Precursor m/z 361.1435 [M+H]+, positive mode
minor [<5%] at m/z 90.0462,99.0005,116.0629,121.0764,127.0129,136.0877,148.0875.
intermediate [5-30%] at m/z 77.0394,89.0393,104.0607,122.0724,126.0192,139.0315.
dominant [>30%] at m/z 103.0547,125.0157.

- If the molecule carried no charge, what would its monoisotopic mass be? 360.1353
- Best-fit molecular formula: C18H21ClN4O2
- SMILES: Cc1c(-c2cc(CNC(CCO)c3ccc(Cl)cc3)on2)cnn1C
- MS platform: Bruker timsTOF Pro 2
- CE: 60 eV
- CCS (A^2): 194.2
